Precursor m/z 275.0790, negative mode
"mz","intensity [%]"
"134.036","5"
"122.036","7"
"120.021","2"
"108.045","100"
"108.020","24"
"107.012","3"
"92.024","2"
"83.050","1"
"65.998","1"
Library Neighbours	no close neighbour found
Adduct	[M-H]-
Formula	C12H12N4O4
Smiles	O=C(O)Cn1cc(NC(=O)c2cc(C3CC3)on2)cn1
Instrument	Bruker timsTOF Pro 2
Collision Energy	40 eV
Ccs	170.2
